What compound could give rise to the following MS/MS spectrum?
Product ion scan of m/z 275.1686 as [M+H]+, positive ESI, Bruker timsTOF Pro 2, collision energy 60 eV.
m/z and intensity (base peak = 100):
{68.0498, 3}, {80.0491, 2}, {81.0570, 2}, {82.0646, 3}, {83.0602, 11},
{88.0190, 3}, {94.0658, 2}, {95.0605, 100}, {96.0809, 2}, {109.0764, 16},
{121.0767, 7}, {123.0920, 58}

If [M+H]+ is correct, the neutral compound is 275.1686 - 1.0073 = 274.1613 Da.
Accurate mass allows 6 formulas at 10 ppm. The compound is C12H20F2N4O (+2.9 ppm, 4 rings plus double bonds).
Fragment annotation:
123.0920 C7H11N2+, loss of C5H10F2N2O
121.0767 C4H10FN2O+, loss of C8H11FN2
109.0764 C6H9N2+, loss of C6H12F2N2O
95.0605 C5H7N2+, loss of C7H14F2N2O
88.0190 C3H3FNO+, loss of C9H18FN3
83.0602 C4H7N2+, loss of C8H14F2N2O
Solution: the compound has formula C12H20F2N4O and SMILES C(CNC(=O)NCC(F)F)(c1ccnn1C)C(C)C.
